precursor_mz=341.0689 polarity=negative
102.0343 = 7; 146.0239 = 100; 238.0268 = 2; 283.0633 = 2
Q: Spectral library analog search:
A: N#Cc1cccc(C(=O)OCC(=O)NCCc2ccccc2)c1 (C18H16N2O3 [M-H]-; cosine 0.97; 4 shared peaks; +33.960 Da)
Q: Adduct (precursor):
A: [M-H]-
Q: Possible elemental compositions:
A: C9H19N4O6PS (-0.3 ppm), C18H15ClN2O3 (-2.8 ppm), C11H14F4N4O2S (-3.5 ppm); 52 CHNOPSFCl formulas within 5 ppm
Q: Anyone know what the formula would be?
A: C18H15ClN2O3
Q: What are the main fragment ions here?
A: 146.0239 C8H4NO2-; 102.0343 C7H4N-
Q: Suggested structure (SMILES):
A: N#Cc1ccc(C(=O)OCC(=O)NCCc2ccc(Cl)cc2)cc1
Q: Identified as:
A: {[2-(4-chlorophenyl)ethyl]carbamoyl}methyl 4-cyanobenzoate
Q: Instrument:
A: Orbitrap ID-X
Q: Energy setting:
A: NCE 20
